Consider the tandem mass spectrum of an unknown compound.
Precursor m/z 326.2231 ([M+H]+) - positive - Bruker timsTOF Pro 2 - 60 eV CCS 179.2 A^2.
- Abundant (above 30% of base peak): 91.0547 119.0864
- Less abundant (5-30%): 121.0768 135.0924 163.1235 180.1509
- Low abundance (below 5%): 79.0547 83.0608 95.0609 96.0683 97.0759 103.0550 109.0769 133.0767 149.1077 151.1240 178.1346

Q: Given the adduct [M+H]+, what is the neutral mass? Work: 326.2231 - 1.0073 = 325.2158 Da.
Mass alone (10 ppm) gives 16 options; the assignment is C20H27N3O, error +1.3 ppm, RDBE 9.
Assigned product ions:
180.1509 C10H18N3+, loss of C10H10O
163.1235 C10H15N2+, loss of C10H13NO
135.0924 C8H11N2+, loss of C12H17NO
121.0768 C7H9N2+, loss of C13H19NO
119.0864 C9H11+, loss of C11H17N3O
96.0683 C5H8N2+, loss of C15H20NO
95.0609 C5H7N2+, loss of C15H21NO
Pieces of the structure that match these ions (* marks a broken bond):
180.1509 *N1CCCC(Cc2nccn2C)C1
163.1235 *CCCC(C*)Cc1nccn1C
119.0864 *C(C)(C)c1ccccc1
96.0683 *Cc1nccn1C
Here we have 2-methyl-1-{3-[(1-methyl-1H-imidazol-2-yl)methyl]piperidin-1-yl}-2-phenylpropan-1-one, C20H27N3O, whose SMILES is Cn1ccnc1CC1CCCN(C(=O)C(C)(C)c2ccccc2)C1.
